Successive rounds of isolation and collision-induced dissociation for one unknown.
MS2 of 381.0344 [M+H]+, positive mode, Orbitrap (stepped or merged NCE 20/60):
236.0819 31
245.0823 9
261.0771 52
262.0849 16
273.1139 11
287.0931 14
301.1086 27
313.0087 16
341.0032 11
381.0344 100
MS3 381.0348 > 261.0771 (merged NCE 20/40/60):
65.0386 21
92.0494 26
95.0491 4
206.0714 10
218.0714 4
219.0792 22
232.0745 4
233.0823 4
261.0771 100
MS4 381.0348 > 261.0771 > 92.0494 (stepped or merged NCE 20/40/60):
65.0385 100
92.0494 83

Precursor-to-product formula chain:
C18H14BrN4O+ -(C3H5Br)-> C15H9N4O+ -(C9H3N3O)-> C6H6N+
{"formula": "C18H13BrN4O", "class": "Organoheterocyclic compounds > Diazanaphthalenes > Benzodiazines", "smiles": "CC#CC(=O)Nc1ccc2ncnc(Nc3cccc(Br)c3)c2c1"}
